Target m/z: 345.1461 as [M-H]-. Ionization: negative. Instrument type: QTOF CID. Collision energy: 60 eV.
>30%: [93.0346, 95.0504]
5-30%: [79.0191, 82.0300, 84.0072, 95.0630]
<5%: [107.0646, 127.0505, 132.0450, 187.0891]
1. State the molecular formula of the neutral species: C18H22N2O5
2. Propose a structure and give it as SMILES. Cc1cc(C)c(C(=O)NC2COCC2NC(=O)c2oc(C)cc2C)o1
